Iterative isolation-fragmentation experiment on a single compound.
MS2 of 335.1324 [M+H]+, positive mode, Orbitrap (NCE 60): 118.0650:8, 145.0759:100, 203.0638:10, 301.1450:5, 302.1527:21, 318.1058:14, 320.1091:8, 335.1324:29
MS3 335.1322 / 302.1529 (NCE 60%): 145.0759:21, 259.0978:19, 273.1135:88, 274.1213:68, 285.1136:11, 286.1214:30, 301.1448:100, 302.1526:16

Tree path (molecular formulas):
C19H19N4S+, minus HS gives C19H18N4+
Formula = C19H18N4S
Smiles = Cc1ccc2nc(CSc3nc4c(cc3C#N)CCCC4)[nH]c2c1
